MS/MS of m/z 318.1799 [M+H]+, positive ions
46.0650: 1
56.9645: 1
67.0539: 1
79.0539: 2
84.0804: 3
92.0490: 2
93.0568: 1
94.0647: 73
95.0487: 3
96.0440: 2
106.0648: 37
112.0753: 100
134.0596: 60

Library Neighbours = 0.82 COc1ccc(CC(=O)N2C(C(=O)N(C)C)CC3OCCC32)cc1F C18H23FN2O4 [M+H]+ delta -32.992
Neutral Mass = 317.1739
Candidate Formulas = C11H24N7O2P (-0.9 ppm), C17H26ClF2N (+1.4 ppm), C17H23N3O3 (-4.2 ppm), C8H25FN7O3P (-4.5 ppm), C9H24FN5O6 (+4.9 ppm); 13 CHNOPSFCl formulas within 5 ppm
Formula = C17H23N3O3
Rdbe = 8
Smiles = c1ccc(CCC(=O)N2C(C(=O)N(C)C)CC3OCCC32)cn1
Name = (3aS,6aS)-N,N-dimethyl-4-[3-(pyridin-3-yl)propanoyl]-hexahydro-2H-furo[3,2-b]pyrrole-5-carboxamide
Instrument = Orbitrap ID-X
Collision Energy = 60% (normalized)
